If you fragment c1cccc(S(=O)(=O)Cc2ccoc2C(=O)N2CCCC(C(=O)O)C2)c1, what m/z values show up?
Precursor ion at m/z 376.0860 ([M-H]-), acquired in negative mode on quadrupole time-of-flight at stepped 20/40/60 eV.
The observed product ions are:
# m/z | INTENSITY [%] | ion
77.040 | 7 | C6H5-
93.034 | 3 | C6H5O-
141.002 | 94 | C6H5O2S-
144.996 | 2 | C5H5O3S-
157.066 | 3 | 
221.028 | 28 | C11H9O3S-
332.096 | 60 | C17H18NO4S-
376.086 | 100 | C18H18NO6S-
